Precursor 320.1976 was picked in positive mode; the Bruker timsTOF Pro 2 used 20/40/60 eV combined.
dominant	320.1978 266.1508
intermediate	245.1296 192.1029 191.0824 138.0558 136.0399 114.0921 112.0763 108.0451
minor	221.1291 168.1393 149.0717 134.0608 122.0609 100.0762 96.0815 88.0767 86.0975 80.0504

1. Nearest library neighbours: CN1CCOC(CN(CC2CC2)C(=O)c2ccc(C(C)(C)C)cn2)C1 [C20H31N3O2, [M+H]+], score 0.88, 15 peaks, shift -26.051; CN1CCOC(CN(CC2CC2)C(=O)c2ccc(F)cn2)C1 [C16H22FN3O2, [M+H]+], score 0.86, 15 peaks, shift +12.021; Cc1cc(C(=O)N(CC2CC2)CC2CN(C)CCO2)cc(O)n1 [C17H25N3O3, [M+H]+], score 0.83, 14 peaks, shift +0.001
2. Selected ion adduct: [M+H]+
3. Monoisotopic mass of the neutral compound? 319.1896
4. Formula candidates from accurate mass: C17H25N3O3 (+2.3 ppm), C16H30ClNO3 (-3.4 ppm), C17H28ClF2N (+7.8 ppm), C14H29N3O3S (-8.3 ppm); 17 CHNOPSFCl formulas within 10 ppm
5. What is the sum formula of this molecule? C17H25N3O3
6. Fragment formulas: 266.1508 C13H20N3O3+, 191.0824 C10H11N2O2+, 114.0921 C6H12NO+
7. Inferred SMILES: Cc1cc(O)nc(C(=O)N(CC2CC2)CC2CN(C)CCO2)c1
